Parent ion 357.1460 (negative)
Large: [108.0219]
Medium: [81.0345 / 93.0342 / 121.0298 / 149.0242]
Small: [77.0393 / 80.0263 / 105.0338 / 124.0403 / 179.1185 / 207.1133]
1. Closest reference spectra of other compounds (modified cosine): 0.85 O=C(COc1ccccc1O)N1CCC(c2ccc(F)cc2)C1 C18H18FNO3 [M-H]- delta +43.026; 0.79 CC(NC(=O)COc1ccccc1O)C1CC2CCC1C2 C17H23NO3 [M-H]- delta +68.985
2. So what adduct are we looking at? [M-H]-
3. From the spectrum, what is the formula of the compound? C19H22N2O5
4. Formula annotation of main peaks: 149.0242 C8H5O3-; 121.0298 C7H5O2-; 108.0219 C6H4O2-; 93.0342 C6H5O-; 81.0345 C5H5O-
5. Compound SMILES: C(=O)(COc1ccccc1O)N1CCC(NC(=O)c2ccoc2C)CC1
6. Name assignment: N-{1-[2-(2-hydroxyphenoxy)acetyl]piperidin-4-yl}-2-methylfuran-3-carboxamide
7. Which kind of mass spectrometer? Bruker timsTOF Pro 2
8. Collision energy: 60 eV
9. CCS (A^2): 183.0
